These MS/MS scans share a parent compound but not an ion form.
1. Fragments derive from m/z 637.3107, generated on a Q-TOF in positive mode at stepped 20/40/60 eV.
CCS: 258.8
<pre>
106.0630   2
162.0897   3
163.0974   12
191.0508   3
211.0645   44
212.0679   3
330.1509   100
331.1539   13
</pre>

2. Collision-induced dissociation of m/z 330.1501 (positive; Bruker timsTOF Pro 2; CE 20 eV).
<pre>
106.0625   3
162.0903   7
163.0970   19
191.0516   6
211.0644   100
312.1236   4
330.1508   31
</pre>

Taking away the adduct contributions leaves 307.1607 from 637.3107 as [2M+Na]+; 307.1609 from 330.1501 as [M+Na]+.
FORMULA	C17H25NO2S
FRAGMENTS	from the [M+Na]+ precursor, 211.0644 C8H14NNaO2S+, 191.0516 C11H11OS+, 163.0970 C8H14NNaO+
SMILES	Cc1ccc(C)c(CS(=O)C(C)C(=O)NC2CCCC2)c1
